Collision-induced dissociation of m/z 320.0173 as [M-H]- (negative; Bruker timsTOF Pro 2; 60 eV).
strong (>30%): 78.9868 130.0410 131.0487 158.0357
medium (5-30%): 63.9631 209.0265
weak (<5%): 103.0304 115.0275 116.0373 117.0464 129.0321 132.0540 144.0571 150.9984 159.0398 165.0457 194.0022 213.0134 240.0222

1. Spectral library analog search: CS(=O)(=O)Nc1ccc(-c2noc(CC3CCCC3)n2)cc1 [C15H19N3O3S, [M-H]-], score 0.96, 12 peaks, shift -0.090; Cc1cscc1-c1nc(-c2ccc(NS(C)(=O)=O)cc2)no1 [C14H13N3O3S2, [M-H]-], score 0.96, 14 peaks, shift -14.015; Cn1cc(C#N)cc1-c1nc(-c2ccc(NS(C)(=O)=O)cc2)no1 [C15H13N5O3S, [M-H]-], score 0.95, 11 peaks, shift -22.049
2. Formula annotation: C13H11N3O3S2
3. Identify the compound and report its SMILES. CS(=O)(=O)Nc1ccc(-c2noc(-c3ccsc3)n2)cc1
